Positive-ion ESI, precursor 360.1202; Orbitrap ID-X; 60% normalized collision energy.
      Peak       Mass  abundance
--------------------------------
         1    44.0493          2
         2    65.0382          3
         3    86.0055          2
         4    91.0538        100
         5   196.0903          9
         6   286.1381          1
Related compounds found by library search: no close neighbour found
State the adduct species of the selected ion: [M+H]+
Exact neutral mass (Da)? 359.1126
Possible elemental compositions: C18H21N3OS2 (+0.9 ppm), C14H24ClF2NO3S (-1.2 ppm), C11H18F4N5O2P (-1.4 ppm), C16H22ClNO6 (-1.8 ppm), C23H15F2NO (+2.1 ppm); 42 CHNOPSFCl formulas within 5 ppm
So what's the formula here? C18H21N3OS2
Proposed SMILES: O=C(CSCc1ccccc1)N1CC2CN(c3nccs3)CC2C1
